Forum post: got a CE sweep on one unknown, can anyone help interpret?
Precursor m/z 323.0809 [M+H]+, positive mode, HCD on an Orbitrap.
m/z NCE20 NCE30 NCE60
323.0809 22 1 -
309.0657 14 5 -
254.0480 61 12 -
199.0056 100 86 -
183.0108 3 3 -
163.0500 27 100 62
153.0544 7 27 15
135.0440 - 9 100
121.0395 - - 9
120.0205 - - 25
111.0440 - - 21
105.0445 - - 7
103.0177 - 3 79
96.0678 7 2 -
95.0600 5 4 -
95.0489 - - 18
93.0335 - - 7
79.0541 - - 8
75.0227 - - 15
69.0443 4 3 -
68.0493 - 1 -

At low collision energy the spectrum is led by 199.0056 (C8H7O4S+); at high energy, 135.0440 (C8H7O2+) takes over.
Question: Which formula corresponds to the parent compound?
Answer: C13H14N4O4S
Question: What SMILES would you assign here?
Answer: S(=O)(=O)(c1ccc(C(=O)OC)cc1)N1CC(n2ccnn2)C1
